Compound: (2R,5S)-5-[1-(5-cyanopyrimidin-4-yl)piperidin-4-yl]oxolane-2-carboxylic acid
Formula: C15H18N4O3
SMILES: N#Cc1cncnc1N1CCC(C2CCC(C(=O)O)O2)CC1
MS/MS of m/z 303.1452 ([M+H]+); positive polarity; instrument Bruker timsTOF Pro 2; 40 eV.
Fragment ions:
133.051:999[C6H5N4+] 121.051:370[C5H5N4+] 303.146:258[C15H19N4O3+] 275.151:196[C14H19N4O2+] 87.045:119[C4H7O2+] 257.140:117[C14H17N4O+] 91.055:86[C7H7+] 93.070:86[C7H9+] 119.086:76[C9H11+] 147.067:69[C7H7N4+] 189.114:58[C10H13N4+] 69.034:49[C4H5O+] 95.086:41[C7H11+] 79.055:39[C6H7+] 85.029:30[C4H5O2+] 107.086:29[C8H11+]
Ion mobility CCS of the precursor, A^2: 167.5
